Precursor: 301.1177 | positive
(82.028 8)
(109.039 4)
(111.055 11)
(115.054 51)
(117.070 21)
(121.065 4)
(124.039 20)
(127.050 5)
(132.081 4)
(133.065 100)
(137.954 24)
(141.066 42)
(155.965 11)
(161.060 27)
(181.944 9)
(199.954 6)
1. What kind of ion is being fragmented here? [M+H]+
2. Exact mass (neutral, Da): 300.1110
3. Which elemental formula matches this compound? C16H16N2O4
4. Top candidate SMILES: Cc1noc(C)c1C(=O)NC1(C(=O)O)CCc2ccccc21
5. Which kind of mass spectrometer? Orbitrap ID-X
6. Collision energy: NCE 30
